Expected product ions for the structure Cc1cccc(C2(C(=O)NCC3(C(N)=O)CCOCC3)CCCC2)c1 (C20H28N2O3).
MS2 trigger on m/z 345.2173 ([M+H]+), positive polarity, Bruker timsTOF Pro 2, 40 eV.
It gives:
67.054 (I=5) [C5H7+]
97.065 (I=3) [C6H9O+]
105.070 (I=62) [C8H9+]
159.118 (I=100) [C12H15+]
Ion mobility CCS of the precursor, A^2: 183.1
